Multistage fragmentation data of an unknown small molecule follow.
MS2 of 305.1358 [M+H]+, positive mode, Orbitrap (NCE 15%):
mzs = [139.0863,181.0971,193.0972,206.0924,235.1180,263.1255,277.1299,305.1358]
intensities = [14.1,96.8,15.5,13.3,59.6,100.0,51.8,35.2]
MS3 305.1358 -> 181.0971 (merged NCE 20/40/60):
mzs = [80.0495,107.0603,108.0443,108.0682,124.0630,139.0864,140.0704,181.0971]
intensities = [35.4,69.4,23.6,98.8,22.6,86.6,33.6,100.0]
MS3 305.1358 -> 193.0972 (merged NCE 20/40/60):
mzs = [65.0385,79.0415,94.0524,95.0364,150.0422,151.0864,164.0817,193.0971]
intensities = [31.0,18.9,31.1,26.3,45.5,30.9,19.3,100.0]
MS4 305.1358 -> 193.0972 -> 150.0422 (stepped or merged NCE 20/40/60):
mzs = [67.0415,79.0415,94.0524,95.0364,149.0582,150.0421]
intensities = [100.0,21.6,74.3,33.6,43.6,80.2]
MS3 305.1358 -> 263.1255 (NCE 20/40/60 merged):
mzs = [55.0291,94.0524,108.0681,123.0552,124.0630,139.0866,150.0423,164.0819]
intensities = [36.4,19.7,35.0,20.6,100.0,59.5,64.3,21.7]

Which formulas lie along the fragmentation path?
C13H17N6O3+ -(C4H4N4O)-> C9H13N2O2+
C13H17N6O3+ -(C3H4N4O)-> C10H13N2O2+ -(C3H7)-> C7H6N2O2+
C13H17N6O3+ -(C2H2O)-> C11H15N6O2+
{"formula": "C13H16N6O3", "smiles": "COc1ccc(NC(C)=O)cc1NC(=O)CCn1cnnn1"}
